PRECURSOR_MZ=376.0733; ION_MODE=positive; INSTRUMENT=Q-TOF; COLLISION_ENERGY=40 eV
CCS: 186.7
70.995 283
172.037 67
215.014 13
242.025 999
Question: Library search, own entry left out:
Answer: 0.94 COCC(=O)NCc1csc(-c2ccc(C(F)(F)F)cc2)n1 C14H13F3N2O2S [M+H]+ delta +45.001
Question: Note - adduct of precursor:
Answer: [M+H]+
Question: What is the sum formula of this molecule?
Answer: C18H12F3N3OS
Question: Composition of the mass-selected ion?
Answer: C18H13F3N3OS+
Question: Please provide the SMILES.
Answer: Cc1ccn(Cc2csc(-c3ccc(C(F)(F)F)cc3)n2)c(=O)c1C#N
